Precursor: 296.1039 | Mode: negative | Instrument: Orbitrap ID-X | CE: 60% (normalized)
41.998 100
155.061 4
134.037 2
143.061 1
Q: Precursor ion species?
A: [M-H]-
Q: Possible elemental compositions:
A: C16H15N3O3 (-0.6 ppm), C11H18F3N3OS (-3.7 ppm), C10H21Cl2N5O (-3.8 ppm); 17 CHNOPSFCl formulas within 5 ppm
Q: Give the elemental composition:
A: C16H15N3O3
Q: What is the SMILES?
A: O=C(NCC1(C(=O)O)CC1)c1ccc(-c2ccccn2)nc1
